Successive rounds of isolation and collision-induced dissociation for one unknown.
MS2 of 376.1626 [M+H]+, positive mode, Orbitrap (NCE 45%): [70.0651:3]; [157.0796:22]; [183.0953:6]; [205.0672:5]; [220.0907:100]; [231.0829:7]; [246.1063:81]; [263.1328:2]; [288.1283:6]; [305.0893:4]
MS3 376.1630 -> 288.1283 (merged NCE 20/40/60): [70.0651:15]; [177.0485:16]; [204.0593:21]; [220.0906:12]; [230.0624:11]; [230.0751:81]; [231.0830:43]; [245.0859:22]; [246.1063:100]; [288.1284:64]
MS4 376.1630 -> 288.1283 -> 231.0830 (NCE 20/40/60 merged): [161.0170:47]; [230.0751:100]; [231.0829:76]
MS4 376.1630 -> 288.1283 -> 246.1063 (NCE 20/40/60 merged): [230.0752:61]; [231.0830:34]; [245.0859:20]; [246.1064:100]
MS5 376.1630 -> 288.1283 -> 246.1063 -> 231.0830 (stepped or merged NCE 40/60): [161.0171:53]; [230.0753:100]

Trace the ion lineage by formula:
C18H26N5S2+ -(C4H8S)-> C14H18N5S+ -(C2H5N2)-> C12H13N3S+
C18H26N5S2+ -(C4H8S)-> C14H18N5S+ -(CH2N2)-> C13H16N3S+ -(CH3)-> C12H13N3S+
{"formula": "C18H25N5S2", "name": "MI-3", "smiles": "CC(C)c1cc2c(N3CCN(C4=NCC(C)(C)S4)CC3)ncnc2s1"}
